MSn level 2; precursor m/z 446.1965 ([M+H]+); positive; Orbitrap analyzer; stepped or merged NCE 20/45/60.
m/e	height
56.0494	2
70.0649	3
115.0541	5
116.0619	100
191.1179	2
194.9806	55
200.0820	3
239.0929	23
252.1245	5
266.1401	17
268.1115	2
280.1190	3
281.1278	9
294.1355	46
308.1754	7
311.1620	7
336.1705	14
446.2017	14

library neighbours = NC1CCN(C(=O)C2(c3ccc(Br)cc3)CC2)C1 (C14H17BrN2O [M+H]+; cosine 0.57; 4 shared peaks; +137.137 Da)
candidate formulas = C17H31ClF3N5OS (+0.5 ppm), C12H31N9O5S2 (+0.6 ppm), C20H27N7O3S (-0.9 ppm), C19H31F4NO4S (-4.0 ppm), C18H34Cl2FN3O4 (-4.1 ppm); 78 CHNOPSFCl formulas within 5 ppm
formula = C20H27N7O3S
precursor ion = C20H28N7O3S+
fragments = 311.1620 C16H19N6O+, 294.1355 C16H16N5O+, 266.1401 C15H16N5+, 239.0929 C13H11N4O+, 116.0619 C9H8+
rdbe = 11
smiles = CCS(=O)(=O)N1CCN(c2ccc(Nc3ncc(C(N)=O)c(NC4CC4)n3)cc2)CC1
name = Cerdulatinib
